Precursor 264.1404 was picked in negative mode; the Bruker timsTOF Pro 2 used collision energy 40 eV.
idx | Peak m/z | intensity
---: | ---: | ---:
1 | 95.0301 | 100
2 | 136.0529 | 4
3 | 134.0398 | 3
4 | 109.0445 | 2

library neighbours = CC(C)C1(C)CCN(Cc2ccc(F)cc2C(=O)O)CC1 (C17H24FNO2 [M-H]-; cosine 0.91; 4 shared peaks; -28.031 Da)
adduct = [M-H]-
neutral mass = 265.1478
formula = C15H20FNO2
fragments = 136.0529 C8H8O2-; 134.0398 C8H5FN-; 95.0301 C6H4F-
smiles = C1C(C)CCN(Cc2ccc(F)cc2C(=O)O)C1C
